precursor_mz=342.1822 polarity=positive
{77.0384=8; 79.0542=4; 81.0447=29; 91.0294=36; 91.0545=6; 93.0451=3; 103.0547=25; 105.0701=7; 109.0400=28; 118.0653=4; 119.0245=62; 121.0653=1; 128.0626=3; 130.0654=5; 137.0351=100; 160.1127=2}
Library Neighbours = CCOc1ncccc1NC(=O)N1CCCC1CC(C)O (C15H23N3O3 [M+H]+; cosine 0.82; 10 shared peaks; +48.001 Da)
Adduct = [M+H]+
Neutral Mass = 341.1739
Formula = C19H23N3O3
Fragments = 137.0351 C6H5N2O2+, 119.0245 C6H3N2O+, 109.0400 C5H5N2O+, 105.0701 C8H9+, 103.0547 C8H7+, 91.0294 C5H3N2+, 81.0447 C4H5N2+, 77.0384 C6H5+
Rdbe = 10
Smiles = CCOc1ncccc1NC(=O)N1CC(C)OC(c2ccccc2)C1
Instrument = Bruker timsTOF Pro 2
Collision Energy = 60 eV
Ccs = 189.8
